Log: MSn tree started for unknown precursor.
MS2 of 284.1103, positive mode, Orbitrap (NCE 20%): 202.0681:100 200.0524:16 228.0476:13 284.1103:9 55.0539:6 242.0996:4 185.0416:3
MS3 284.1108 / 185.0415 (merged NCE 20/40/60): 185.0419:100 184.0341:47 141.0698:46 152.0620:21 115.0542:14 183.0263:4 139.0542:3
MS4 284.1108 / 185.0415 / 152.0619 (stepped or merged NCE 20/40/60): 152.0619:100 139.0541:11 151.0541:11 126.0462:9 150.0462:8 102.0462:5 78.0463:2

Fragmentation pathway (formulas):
C17H18NOS+, minus C5H9NO gives C12H9S+, minus HS gives C12H8+
Question: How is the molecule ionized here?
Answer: [M+H-H2O]+
Question: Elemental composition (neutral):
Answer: C17H19NO2S
Question: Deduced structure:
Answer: O=C(CC1CC1)NCC(O)c1ccc(-c2cccs2)cc1
Question: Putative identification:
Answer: 2-cyclopropyl-N-{2-hydroxy-2-[4-(thiophen-2-yl)phenyl]ethyl}acetamide
